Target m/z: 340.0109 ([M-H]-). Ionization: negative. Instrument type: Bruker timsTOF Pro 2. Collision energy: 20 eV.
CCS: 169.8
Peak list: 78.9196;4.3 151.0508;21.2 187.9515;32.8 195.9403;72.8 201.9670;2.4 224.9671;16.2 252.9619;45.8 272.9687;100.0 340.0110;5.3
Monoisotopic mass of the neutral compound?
341.0175
Molecular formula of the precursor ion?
C13H12BrFN3O2-
Assign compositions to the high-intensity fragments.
272.9687 C9H7BrFN2O2-, 252.9619 C9H6BrN2O2-, 195.9403 C7H3BrNO-
Which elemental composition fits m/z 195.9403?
C7H3BrNO-
Seeing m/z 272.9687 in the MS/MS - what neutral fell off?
C4H5N
Any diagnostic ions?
78.9196 = bromide
Which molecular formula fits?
C13H13BrFN3O2
Degree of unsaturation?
8
Substructure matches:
amide; nitrile; benzene ring; aryl fluoride; aryl bromide
Structure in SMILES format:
CC(CC#N)N(C)C(=O)C(=O)Nc1cc(Br)ccc1F
